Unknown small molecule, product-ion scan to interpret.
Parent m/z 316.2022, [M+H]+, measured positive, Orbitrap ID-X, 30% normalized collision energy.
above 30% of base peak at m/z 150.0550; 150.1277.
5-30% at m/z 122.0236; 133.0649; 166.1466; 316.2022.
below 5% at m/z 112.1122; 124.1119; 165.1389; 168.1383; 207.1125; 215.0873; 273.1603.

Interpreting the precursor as [M+H]+ gives M = 316.2022 - 1.0073, i.e. 315.1949 Da.
For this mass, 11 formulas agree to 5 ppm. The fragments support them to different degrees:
C18H25N3O2 +0.8 ppm, 99%
C11H25N9S -1.4 ppm, 61%
C8H23F2N9O2 +2.0 ppm, 67%
C15H26FN3O3 -2.8 ppm, 62%
Best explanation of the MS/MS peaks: C18H25N3O2 (+0.8 ppm, RDBE 8).
Subformula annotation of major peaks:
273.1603 C16H21N2O2+, loss of C2H5N
207.1125 C11H15N2O2+, loss of C7H11N
166.1466 C10H18N2+, loss of C8H8NO2
165.1389 C10H17N2+, loss of C8H9NO2
150.1277 C10H16N+, loss of C8H10N2O2
150.0550 C8H8NO2+, loss of C10H18N2
124.1119 C8H14N+, loss of C10H12N2O2
122.0236 C6H4NO2+, loss of C12H22N2
Substructure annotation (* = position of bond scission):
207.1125 *C1CN(C(=O)c2ccc(OCC)nc2)C1
166.1466 *N1CC(N2CC3CCCC3C2)C1
165.1389 *N1CC(N2CC3CCCC3C2)C1
150.1277 *CC(C*)N1CC2CCCC2C1
We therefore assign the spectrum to CCOc1ccc(C(=O)N2CC(N3CC4CCCC4C3)C2)cn1, a compound of formula C18H25N3O2.
